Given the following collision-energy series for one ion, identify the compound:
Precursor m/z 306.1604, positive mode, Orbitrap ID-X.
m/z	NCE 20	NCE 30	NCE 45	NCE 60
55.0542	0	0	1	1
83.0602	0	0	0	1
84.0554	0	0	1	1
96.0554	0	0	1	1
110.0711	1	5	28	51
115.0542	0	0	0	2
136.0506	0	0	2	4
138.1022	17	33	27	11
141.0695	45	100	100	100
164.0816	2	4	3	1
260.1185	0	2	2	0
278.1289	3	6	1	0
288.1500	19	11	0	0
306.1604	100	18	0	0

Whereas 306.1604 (C19H20N3O+) is the most intense fragment under gentle conditions, 141.0695 (C11H9+) prevails under harsh ones.
Q: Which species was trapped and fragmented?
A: [M+H]+
Q: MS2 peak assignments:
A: 288.1500 C19H18N3+; 141.0695 C11H9+; 138.1022 C7H12N3+; 110.0711 C5H8N3+
Q: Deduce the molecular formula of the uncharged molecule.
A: C19H19N3O
Q: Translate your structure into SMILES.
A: O=C(Cc1ccc2ccccc2c1)Nc1cc(C2CCC2)[nH]n1
Q: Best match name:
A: CDK5 inhibitor 20-223
